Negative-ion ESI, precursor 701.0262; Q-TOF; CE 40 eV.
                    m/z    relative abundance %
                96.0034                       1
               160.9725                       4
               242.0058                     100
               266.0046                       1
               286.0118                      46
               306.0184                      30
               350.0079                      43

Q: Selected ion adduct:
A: [2M-H]-
Q: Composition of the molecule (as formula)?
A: C11H11F2N3O4S2
Q: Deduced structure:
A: Cc1sc(C(=O)O)cc1S(=O)(=O)Nc1ccn(CC(F)F)n1
